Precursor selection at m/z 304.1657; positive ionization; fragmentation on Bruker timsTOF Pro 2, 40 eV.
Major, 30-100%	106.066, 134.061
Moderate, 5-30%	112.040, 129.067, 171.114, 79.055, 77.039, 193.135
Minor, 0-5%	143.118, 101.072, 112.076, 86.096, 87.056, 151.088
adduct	[M+H]+
formula	C16H21N3O3
smiles	CCCN(C(=O)Cc1ccc(C)nc1)C1CC(=O)N(C)C1=O
